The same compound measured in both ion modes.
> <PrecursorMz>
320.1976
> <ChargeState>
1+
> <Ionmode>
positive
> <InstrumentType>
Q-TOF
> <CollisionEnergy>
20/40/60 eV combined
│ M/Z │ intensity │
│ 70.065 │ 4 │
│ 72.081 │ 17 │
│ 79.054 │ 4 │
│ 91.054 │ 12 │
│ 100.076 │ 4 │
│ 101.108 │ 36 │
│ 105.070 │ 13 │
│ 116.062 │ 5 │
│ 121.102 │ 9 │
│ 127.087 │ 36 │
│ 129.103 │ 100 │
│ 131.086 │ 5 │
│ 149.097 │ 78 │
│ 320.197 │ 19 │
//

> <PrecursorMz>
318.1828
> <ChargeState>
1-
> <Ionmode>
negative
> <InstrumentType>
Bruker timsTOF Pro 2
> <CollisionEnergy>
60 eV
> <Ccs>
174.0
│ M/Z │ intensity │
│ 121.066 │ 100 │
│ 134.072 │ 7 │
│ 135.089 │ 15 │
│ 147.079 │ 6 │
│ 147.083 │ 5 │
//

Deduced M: 319.1903 from 320.1976 as [M+H]+, 319.1901 from 318.1828 as [M-H]-.
Q: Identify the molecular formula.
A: C17H25N3O3
Q: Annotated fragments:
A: from the [M-H]- precursor, 147.083 C10H11O-, 134.072 C7H8N3-, 121.066 C8H9O-
Q: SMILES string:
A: Cc1cc(CCNC(=O)N2CC(=O)N(C)C(C)C2)cc(C)c1O
Q: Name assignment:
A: N-[2-(4-hydroxy-3,5-dimethylphenyl)ethyl]-3,4-dimethyl-5-oxopiperazine-1-carboxamide
